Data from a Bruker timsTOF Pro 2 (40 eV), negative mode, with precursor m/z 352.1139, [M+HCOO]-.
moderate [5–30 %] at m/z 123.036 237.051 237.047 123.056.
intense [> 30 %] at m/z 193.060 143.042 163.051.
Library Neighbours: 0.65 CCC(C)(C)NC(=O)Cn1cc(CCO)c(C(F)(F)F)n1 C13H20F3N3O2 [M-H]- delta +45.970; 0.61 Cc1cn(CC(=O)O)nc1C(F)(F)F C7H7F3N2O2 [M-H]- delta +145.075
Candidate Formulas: C12H16F3N3O3 (+4.3 ppm), C20H15F2N (-5.1 ppm), C15H21N3S2 (-6.5 ppm); 37 CHNOPSFCl formulas within 10 ppm
Formula: C12H16F3N3O3
Rdbe: 5
Smiles: O=C(Cn1cc(CCO)c(C(F)(F)F)n1)N1CCOCC1
